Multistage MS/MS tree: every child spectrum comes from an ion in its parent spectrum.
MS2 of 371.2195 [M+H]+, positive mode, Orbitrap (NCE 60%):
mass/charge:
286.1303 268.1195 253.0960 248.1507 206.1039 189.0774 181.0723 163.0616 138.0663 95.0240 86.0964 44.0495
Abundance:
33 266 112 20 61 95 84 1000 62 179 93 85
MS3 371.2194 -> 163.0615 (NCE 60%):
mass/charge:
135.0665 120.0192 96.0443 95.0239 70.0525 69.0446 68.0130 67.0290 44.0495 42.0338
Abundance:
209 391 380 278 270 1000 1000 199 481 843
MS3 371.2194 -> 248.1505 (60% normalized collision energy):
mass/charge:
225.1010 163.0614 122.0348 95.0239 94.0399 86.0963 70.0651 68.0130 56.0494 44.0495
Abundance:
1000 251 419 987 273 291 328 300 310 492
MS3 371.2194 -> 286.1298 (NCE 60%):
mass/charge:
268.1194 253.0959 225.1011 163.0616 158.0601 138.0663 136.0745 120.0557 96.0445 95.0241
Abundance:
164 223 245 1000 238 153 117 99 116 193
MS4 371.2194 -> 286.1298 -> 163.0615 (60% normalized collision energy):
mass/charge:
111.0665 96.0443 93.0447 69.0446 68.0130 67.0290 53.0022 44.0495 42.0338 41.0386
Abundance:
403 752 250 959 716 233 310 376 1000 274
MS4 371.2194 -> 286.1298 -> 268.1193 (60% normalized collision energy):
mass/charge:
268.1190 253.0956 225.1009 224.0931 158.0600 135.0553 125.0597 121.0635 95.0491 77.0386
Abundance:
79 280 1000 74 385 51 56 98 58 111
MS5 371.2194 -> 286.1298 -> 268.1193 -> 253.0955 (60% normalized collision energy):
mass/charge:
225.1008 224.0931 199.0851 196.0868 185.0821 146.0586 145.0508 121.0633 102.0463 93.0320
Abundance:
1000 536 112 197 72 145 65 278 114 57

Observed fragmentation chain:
C19H27N6O2+ -(C12H20N2O)-> C7H7N4O+
C19H27N6O2+ -(C7H9NO)-> C12H18N5O+
C19H27N6O2+ -(C5H11N)-> C14H16N5O2+ -(C7H9NO)-> C7H7N4O+
C19H27N6O2+ -(C5H11N)-> C14H16N5O2+ -(H2O)-> C14H14N5O+ -(CH3)-> C13H11N5O+
1. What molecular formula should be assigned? C19H26N6O2
2. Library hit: 4-amino-N-(4-methoxyphenyl)-2-[4-(propan-2-yl)piperazin-1-yl]pyrimidine-5-carboxamide
3. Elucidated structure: COc1ccc(NC(=O)c2cnc(N3CCN(C(C)C)CC3)nc2N)cc1
